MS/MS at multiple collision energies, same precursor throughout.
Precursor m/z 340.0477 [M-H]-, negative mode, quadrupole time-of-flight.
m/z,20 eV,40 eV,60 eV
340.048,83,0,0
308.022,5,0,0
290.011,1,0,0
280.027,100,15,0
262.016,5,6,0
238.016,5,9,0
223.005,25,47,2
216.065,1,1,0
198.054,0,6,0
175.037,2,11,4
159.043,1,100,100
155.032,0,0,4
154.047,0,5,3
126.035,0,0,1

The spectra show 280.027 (C10H9F3NO3S-) as the strongest signal at low energy, with 159.043 (C8H6F3-) taking its place at high energy.
FRAGMENTS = 280.027 C10H9F3NO3S-; 159.043 C8H6F3-
FORMULA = C12H14F3NO5S
SMILES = COC(=O)C(O)CNS(=O)(=O)c1ccc(C(F)(F)F)cc1C
